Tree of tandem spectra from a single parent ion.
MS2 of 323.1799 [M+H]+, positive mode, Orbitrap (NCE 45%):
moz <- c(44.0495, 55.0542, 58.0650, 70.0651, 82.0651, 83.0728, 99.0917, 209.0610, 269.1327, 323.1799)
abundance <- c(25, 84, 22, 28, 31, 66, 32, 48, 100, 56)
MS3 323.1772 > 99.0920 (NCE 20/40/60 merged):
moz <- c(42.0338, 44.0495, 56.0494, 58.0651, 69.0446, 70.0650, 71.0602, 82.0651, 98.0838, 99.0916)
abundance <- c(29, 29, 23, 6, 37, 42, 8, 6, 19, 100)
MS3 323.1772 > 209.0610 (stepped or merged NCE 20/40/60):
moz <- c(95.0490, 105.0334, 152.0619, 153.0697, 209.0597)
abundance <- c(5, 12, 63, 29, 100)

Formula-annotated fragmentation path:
C17H27N2O2S+ -(C12H16O2S)-> C5H11N2+
Candidate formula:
C17H26N2O2S
Candidate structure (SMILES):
Cc1ccc(S(=O)(=O)N2CCCN(C3CCC3)CC2)cc1C
